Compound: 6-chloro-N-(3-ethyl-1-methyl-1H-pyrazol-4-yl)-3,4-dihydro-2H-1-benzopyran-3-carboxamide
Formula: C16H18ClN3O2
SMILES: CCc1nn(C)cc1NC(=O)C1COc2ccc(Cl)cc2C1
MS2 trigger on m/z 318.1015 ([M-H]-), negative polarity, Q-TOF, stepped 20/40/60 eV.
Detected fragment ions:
(181.006,100) (167.027,77) (318.102,29) (153.011,25).
CCS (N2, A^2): 180.7
